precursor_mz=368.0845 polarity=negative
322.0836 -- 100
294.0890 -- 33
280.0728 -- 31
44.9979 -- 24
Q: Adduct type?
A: [M+Cl]-
Q: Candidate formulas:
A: C9H19N9OS2 (-0.9 ppm), C16H19N3O3S (+1.2 ppm), C14H21F2N3S2 (+1.8 ppm), C14H21FNO5P (+2.9 ppm); 34 CHNOPSFCl formulas within 5 ppm
Q: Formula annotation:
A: C16H19N3O3S
Q: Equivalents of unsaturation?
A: 9
Q: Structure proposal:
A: c1ccc2sc(CCC(=O)N3CCC(O)(C(N)=O)CC3)nc2c1
Q: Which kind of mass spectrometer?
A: Orbitrap ID-X
Q: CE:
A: NCE 20
